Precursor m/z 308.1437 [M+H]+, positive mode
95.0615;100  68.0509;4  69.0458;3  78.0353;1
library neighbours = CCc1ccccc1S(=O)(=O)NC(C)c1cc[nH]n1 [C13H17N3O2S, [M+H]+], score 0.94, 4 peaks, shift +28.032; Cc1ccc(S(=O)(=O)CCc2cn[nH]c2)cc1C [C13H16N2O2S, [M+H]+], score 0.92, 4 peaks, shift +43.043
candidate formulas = C15H18F5N (+1.6 ppm), C20H18FNO (-2.7 ppm), C15H21N3O2S (+3.2 ppm); 32 CHNOPSFCl formulas within 10 ppm
formula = C15H21N3O2S
fragments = 95.0615 C5H7N2+
groups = sulfonamide, benzene ring, pyrazole
smiles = CC(NS(=O)(=O)c1ccc(C(C)(C)C)cc1)c1cc[nH]n1
instrument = Bruker timsTOF Pro 2
collision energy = 60 eV
